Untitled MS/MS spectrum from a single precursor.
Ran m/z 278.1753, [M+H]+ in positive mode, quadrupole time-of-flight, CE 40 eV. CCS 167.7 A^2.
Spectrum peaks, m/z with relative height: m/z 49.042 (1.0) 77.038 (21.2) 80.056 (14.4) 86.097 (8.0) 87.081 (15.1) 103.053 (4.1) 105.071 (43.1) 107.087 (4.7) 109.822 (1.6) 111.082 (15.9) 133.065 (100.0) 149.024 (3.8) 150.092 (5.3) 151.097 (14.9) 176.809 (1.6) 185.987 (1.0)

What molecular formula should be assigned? C16H23NO3. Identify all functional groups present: carboxylic acid; amide; benzene ring. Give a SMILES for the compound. CCc1ccc(C(=O)NC(C)(CC(=O)O)C(C)C)cc1. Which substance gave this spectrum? 3-[(4-ethylphenyl)formamido]-3,4-dimethylpentanoic acid.
